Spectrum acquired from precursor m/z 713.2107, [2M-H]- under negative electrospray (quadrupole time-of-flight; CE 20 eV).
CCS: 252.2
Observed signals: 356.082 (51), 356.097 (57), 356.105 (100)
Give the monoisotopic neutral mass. 357.1100. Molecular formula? C16H15F4N3O2. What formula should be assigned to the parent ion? C32H29F8N6O4-.
